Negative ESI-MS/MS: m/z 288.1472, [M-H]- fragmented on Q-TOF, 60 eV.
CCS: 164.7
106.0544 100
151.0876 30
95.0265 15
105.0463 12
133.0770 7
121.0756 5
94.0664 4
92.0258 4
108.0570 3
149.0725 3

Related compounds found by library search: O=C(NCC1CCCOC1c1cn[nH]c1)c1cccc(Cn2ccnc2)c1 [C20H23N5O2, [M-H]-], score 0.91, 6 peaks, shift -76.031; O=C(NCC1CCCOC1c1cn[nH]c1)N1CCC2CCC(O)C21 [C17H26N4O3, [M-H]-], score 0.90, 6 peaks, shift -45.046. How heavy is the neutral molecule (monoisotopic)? 289.1539. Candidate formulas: C9H22F3N5S (-1.1 ppm), C14H19N5O2 (+2.1 ppm), C12H24N3O3P (-3.6 ppm), C14H27NOS2 (+3.7 ppm), C9H19F4N5O (+6.6 ppm); 12 CHNOPSFCl formulas within 10 ppm. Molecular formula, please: C14H19N5O2. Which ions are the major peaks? 151.0876 C8H11N2O-; 106.0544 C6H6N2-; 95.0265 C4H3N2O-. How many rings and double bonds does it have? 8. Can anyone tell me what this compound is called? (2R,3R)-N-methyl-N-[(1H-pyrazol-3-yl)methyl]-2-(1H-pyrazol-4-yl)oxane-3-carboxamide. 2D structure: CN(Cc1cc[nH]n1)C(=O)C1CCCOC1c1cn[nH]c1.
